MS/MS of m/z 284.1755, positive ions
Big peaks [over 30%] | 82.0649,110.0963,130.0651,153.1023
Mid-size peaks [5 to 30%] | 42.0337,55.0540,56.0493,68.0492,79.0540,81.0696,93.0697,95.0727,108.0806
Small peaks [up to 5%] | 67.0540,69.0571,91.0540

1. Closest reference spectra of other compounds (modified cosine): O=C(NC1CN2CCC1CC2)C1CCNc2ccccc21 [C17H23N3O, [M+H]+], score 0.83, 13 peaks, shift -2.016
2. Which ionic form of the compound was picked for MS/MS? [M+H]+
3. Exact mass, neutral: 283.1685
4. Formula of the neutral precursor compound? C17H21N3O
5. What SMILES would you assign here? O=C(Cc1c[nH]c2ccccc12)NC1CN2CCC1CC2
6. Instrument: Orbitrap ID-X
7. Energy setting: NCE 60
